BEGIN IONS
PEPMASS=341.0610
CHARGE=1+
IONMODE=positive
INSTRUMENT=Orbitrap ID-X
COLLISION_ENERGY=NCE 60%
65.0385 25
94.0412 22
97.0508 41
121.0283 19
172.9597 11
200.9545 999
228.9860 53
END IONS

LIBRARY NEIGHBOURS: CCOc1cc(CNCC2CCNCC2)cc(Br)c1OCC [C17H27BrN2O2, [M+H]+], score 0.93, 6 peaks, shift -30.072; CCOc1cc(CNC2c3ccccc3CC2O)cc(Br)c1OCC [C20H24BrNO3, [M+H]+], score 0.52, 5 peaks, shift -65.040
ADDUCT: [M+H]+
NEUTRAL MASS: 340.0535
FORMULA: C13H17BrN4O2
FRAGMENTS: 228.9860 C9H10BrO2+; 97.0508 C3H5N4+
SMILES: CCOc1cc(CNc2ncn[nH]2)cc(Br)c1OCC
